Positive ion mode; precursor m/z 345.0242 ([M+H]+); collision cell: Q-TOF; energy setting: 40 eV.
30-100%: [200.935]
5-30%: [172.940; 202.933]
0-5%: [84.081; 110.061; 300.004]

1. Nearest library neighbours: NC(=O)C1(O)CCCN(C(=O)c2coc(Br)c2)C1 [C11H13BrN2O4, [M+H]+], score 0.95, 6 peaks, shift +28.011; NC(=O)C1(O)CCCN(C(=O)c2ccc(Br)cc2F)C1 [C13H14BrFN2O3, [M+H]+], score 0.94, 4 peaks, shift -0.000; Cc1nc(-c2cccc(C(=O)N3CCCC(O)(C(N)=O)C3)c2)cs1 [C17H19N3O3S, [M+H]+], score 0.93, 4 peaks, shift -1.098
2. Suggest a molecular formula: C13H14BrFN2O3
3. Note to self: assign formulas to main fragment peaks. 300.004 C12H12BrFNO2+; 200.935 C7H3BrFO+; 172.940 C6H3BrF+
4. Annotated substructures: amide; alcohol; benzene ring; piperidine; aryl fluoride; aryl bromide
5. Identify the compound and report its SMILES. NC(=O)C1(O)CCCN(C(=O)c2ccc(Br)c(F)c2)C1
